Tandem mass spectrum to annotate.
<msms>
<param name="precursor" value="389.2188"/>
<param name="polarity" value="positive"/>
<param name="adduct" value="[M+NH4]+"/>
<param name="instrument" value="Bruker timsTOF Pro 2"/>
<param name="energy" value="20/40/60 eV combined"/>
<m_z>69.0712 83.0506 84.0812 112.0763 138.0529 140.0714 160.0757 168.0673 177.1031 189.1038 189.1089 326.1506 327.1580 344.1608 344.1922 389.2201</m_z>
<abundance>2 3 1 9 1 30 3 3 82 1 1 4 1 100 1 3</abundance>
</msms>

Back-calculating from [M+NH4]+, 389.2188 - 18.0338 yields a neutral mass of 371.1850 Da.
Neutral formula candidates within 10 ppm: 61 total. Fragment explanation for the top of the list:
C13H25N9O2S -0.6 ppm, 99%
C20H25N3O4 +1.3 ppm, 97%
C18H27F2N3OS +1.8 ppm, 99%
C14H26N7O3P +4.0 ppm, 99%
C13H22FN9O3 +5.4 ppm, 98%
Equal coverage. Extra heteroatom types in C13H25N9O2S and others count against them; C20H25N3O4 stands (+1.3 ppm, RDBE 10).
Working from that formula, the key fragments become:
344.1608 C18H22N3O4+, loss of C2H7N
326.1506 C18H20N3O3+, loss of C2H9NO
168.0673 C8H10NO3+, loss of C12H19N3O
140.0714 C7H10NO2+, loss of C13H19N3O2
112.0763 C6H10NO+, loss of C14H19N3O3
Parts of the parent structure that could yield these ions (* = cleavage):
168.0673 *CC(=O)N1CCCCC1C(=O)O
140.0714 *C(=O)C1CCCCN1C(*)=O
All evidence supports C20H25N3O4 with the connectivity CC(C)c1ccc(-c2noc(CCC(=O)N3CCCCC3C(=O)O)n2)cc1.
